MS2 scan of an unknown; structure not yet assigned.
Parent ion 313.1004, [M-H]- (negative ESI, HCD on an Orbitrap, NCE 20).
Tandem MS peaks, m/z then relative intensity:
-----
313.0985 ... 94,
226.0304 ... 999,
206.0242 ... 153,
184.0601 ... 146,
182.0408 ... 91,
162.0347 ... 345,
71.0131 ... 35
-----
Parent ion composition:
C14H15F2N2O4-
Give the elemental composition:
C14H16F2N2O4
SMILES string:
O=C(CC(C(=O)O)N1CCOCC1)Nc1ccc(F)cc1F
